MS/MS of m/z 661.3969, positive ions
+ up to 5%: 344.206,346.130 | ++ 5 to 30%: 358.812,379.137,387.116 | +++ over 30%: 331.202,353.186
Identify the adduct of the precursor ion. [2M+H]+
Write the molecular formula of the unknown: C19H26N2O3
SMILES: c1cccc2c1CC(NC(=O)NC1CC(OCC)C13CCCO3)C2
State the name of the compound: 1-(2,3-dihydro-1H-inden-2-yl)-3-{3-ethoxy-5-oxaspiro[3.4]octan-1-yl}urea
Which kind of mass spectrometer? Bruker timsTOF Pro 2
CE: 20 eV
Collision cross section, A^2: 261.2
